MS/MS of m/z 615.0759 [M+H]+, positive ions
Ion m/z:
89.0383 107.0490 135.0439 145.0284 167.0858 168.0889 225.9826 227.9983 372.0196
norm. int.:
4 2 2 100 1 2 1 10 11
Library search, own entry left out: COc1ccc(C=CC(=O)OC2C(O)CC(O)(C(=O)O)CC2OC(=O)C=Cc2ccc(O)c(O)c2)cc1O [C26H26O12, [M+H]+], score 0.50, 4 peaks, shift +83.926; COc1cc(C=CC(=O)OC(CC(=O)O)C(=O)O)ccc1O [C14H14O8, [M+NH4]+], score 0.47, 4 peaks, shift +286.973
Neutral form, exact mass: 614.0681
Which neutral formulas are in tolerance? C29H24Cl2N2O7S (+0.8 ppm), C18H22F4N2O15S (+1.5 ppm), C16H28ClN4O15PS (-1.9 ppm), C20H27F4O11PS2 (+2.9 ppm); 584 CHNOPSFCl formulas within 5 ppm
State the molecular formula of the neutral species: C29H24Cl2N2O7S
Write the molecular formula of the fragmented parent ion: C29H25Cl2N2O7S+
Fragment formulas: 372.0196 C19H12Cl2NO3+; 227.9983 C10H8Cl2NO+; 145.0284 C9H5O2+; 89.0383 C7H5+
Class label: Amino acids, peptides, and analogues
Tentative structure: CS(=O)(=O)c1cccc(CC(NC(=O)c2c(Cl)cc3c(c2Cl)CCN(C(=O)c2ccc4ccoc4c2)C3)C(=O)O)c1
Substance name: Lifitegrast
MS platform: Orbitrap ID-X
Energy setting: stepped or merged NCE 20/30/60
